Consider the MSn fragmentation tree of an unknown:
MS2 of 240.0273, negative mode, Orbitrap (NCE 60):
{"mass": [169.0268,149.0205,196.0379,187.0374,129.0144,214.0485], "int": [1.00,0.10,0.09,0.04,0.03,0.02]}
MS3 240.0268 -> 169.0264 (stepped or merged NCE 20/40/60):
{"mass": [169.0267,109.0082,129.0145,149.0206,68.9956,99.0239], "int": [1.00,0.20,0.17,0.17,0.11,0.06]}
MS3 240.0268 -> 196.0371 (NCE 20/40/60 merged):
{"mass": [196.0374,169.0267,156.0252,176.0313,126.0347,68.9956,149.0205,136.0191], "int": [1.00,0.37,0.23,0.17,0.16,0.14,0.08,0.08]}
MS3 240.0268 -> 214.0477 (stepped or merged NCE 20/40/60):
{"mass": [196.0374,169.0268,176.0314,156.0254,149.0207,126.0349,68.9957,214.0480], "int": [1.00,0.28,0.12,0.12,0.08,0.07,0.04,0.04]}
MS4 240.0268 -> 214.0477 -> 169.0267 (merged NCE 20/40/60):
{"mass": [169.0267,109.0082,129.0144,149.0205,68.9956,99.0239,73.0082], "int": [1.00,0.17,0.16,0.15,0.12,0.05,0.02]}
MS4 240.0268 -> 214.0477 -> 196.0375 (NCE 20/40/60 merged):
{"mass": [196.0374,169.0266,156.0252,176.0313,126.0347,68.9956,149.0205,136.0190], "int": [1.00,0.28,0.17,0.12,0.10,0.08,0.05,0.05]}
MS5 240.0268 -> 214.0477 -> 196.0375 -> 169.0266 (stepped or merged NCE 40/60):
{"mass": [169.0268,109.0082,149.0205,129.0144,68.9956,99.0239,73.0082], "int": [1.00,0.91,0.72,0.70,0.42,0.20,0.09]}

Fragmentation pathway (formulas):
C11H5F3NO2- -(CO2)-> C10H5F3N-
{"adduct": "[M-H]-", "formula": "C11H6F3NO2", "smiles": "FC(F)(F)c1cccc2c(C(=O)O)cncc12"}
